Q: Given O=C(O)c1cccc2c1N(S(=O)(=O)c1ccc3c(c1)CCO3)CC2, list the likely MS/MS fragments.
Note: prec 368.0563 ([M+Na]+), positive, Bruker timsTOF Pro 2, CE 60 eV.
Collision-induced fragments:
S (> 30 %): 182.9809 104.0626 [C8H8+] 103.0540 [C8H7+] | M (5–30 %): 210.9732 146.0637 103.0572 78.0474 [C6H6+] | W (≤ 5 %): 102.0480 [C8H6+]
CCS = 253.8
